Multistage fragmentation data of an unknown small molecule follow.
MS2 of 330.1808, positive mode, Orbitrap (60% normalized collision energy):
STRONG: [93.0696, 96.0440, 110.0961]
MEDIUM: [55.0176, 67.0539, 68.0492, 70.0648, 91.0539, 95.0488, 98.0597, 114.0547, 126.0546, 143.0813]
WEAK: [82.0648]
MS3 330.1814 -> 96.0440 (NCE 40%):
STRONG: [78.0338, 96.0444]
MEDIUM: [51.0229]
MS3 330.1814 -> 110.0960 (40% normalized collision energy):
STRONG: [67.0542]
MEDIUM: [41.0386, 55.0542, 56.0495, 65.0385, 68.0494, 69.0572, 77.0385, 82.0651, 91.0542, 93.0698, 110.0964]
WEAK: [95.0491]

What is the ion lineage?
C18H24N3O3+ -(C13H18N2O2)-> C5H6NO+
C18H24N3O3+ -(C11H12N2O3)-> C7H12N+
Q: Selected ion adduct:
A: [M+H]+
Q: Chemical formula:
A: C18H23N3O3
Q: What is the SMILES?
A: C1(Oc2ccccn2)CC2CCC(C1)N2C(=O)C1CCC(=O)NC1
